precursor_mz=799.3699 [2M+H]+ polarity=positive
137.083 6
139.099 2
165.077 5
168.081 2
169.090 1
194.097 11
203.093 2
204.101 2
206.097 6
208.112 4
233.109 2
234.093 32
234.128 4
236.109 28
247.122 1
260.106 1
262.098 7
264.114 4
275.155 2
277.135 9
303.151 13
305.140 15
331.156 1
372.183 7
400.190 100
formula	C22H21N7O
precursor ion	C44H43N14O2+
smiles	Cc1c(C(=O)N2CCn3cnnc3C2C)nnn1-c1ccc(-c2ccccc2)cc1
instrument	Bruker timsTOF Pro 2
collision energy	60 eV
ccs	289.8
